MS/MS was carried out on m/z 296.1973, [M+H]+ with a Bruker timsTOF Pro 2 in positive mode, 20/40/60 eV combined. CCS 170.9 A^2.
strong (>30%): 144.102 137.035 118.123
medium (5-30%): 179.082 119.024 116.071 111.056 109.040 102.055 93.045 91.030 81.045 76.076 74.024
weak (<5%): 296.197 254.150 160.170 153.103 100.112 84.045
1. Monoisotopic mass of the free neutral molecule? 295.1896
2. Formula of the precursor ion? C15H26N3O3+
3. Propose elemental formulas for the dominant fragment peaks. 144.102 C7H14NO2+; 137.035 C6H5N2O2+; 118.123 C6H16NO+
4. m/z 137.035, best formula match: C6H5N2O2+
5. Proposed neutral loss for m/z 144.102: C8H12N2O
6. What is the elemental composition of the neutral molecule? C15H25N3O3
7. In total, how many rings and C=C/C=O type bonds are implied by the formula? 5
8. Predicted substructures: alcohol, urea, pyridine
9. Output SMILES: CC(C)Oc1ncccc1NC(=O)N(CCCO)C(C)C
